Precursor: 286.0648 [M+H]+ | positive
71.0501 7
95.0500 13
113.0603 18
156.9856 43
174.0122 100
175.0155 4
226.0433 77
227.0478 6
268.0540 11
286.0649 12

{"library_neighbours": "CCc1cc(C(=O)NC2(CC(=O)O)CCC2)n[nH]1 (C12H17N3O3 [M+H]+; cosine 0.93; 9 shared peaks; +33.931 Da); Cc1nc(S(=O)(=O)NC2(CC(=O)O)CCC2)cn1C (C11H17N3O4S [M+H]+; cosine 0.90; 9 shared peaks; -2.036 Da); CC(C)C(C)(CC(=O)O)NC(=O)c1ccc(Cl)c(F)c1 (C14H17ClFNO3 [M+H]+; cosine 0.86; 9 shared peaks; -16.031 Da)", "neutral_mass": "285.0568", "formula": "C13H13ClFNO3", "fragments": "226.0433 C11H10ClFNO+; 174.0122 C7H6ClFNO+; 156.9856 C7H3ClFO+", "neutral_losses": "C2H4O2 (acetic acid) to 226.0433", "rdbe": "7", "groups": "carboxylic acid; amide; benzene ring; aryl fluoride; aryl chloride", "smiles": "O=C(O)CC(NC(=O)c1cc(Cl)ccc1F)C1CC1", "instrument": "Bruker timsTOF Pro 2", "collision_energy": "20 eV", "ccs": "161.2"}
